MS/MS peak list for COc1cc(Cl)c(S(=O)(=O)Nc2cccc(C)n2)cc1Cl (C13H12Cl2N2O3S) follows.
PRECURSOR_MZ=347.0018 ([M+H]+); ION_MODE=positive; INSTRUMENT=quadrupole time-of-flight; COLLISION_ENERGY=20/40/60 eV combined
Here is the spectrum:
80.0496 / 46; 81.0574 / 41; 107.0606 / 9; 108.0685 / 100; 110.9999 / 4; 171.0231 / 4; 174.9715 / 6; 190.9668 / 6; 238.9333 / 7; 347.0019 / 65
Collision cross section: 172.0
